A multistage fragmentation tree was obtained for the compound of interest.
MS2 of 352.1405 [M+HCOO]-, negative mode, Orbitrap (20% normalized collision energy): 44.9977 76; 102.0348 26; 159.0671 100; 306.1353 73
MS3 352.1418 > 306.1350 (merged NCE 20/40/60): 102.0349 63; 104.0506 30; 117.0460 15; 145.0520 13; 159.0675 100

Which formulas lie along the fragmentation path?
C18H18N5O3- -(CH2O2)-> C17H16N5O-
1. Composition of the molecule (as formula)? C17H17N5O
2. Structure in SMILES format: CC(NC(=O)Cn1nnc(-c2ccccc2)n1)c1ccccc1
3. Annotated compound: N-(1-phenylethyl)-2-(5-phenyl-2H-tetraazol-2-yl)acetamide
